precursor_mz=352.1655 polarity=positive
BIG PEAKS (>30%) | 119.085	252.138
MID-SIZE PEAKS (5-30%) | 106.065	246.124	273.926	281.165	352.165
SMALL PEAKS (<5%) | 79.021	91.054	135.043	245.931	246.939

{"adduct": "[M+H]+", "formula": "C20H21N3O3", "smiles": "CC(C)(C(=O)Nc1ccc(CC2NC(=O)NC2=O)cc1)c1ccccc1", "instrument": "Orbitrap ID-X", "collision_energy": "NCE 30"}
